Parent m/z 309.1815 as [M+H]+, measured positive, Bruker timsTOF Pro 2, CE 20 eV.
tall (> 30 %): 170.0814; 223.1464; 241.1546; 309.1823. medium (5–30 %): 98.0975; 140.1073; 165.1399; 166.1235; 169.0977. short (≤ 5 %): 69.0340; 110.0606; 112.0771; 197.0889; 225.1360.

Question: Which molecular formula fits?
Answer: C16H24N2O4
Question: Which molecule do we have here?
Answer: methyl 2-(4-cyclopropanecarbonyl-2,2-dimethylpiperazine-1-carbonyl)cyclopropane-1-carboxylate
Question: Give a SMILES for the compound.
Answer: COC(=O)C1CC1C(=O)N1CCN(C(=O)C2CC2)CC1(C)C
